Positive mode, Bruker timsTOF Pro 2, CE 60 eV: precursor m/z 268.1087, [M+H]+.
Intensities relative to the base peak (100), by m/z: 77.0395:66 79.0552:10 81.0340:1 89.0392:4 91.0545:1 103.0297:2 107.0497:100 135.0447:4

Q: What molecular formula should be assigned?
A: C15H13N3O2
Q: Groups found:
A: carboxylic acid, nitrile, benzene ring, pyridine
Q: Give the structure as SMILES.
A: CN(Cc1ccc(C(=O)O)cc1)c1ccc(C#N)cn1
